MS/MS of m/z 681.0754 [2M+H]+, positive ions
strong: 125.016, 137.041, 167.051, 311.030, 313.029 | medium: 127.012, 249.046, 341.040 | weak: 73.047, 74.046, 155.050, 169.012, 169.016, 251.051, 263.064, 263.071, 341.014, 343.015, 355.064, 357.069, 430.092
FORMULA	C16H14ClFO3S
SMILES	O=S(Cc1ccc(Cl)cc1)Cc1cc(F)cc2c1OCOC2
INSTRUMENT	Bruker timsTOF Pro 2
COLLISION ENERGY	40 eV
CCS	242.3
